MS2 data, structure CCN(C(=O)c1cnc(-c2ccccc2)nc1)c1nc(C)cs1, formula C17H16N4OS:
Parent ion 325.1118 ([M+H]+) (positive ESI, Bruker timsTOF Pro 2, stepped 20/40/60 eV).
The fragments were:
Strong (above 30% of base peak): 222.0707 325.1135 | Medium (5-30%): 139.0331 141.0126 183.0572 194.0413 270.0714 284.0863
